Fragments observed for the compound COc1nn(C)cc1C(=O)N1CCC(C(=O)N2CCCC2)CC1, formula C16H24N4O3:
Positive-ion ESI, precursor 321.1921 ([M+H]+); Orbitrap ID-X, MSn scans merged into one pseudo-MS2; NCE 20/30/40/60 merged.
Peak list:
42.034 37 C2H4N+
44.049 93 C2H6N+
53.002 71 C3HO+
55.018 82 C3H3O+
55.054 122 C4H7+
56.037 27
68.026 30 C4H4O+
71.060 180 C3H7N2+
82.029 186 C4H4NO+
98.060 121 C5H8NO+
124.027 91 C5H4N2O2+
139.050 999 C6H7N2O2+
142.037 30
166.123 85 C10H16NO+
209.128 254 C11H17N2O2+
321.192 261 C16H25N4O3+
